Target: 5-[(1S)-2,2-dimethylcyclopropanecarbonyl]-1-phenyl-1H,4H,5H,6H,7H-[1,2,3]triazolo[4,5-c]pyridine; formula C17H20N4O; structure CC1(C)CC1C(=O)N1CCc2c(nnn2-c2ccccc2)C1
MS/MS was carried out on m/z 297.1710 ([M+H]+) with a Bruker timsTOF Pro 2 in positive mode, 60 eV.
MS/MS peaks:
77.0385 100 C6H5+
115.0546 20
117.0579 61 C8H7N+
127.0547 31
128.0498 33
128.0622 62
130.0657 37
141.0571 21
143.0734 27
144.0808 32
154.0658 45
172.0872 24 C10H10N3+
Ion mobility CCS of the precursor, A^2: 173.3
